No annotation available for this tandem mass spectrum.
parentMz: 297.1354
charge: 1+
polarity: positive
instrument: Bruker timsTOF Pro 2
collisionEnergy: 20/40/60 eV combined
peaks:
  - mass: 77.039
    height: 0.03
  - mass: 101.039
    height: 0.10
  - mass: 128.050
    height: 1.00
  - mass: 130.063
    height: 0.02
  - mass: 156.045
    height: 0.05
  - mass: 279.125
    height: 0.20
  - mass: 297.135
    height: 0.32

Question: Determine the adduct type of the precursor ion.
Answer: [M+H]+
Question: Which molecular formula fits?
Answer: C16H16N4O2
Question: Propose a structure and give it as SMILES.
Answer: C(Cn1ccc(NC(=O)c2nccc3ccccc23)n1)OC
